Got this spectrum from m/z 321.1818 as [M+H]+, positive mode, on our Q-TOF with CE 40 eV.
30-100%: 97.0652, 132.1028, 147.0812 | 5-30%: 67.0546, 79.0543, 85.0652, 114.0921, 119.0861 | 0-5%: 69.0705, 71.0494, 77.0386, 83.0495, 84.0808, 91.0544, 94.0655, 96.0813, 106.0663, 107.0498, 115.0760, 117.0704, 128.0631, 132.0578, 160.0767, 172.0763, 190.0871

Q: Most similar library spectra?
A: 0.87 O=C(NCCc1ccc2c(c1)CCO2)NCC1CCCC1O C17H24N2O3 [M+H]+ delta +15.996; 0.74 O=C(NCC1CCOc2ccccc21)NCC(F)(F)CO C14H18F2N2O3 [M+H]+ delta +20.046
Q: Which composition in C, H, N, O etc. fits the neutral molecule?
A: C17H24N2O4
Q: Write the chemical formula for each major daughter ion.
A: 147.0812 C10H11O+; 132.1028 C6H14NO2+; 97.0652 C6H9O+
Q: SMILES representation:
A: N(CCc1ccc2c(c1)CCO2)C(=O)NCC1(CO)CCOC1
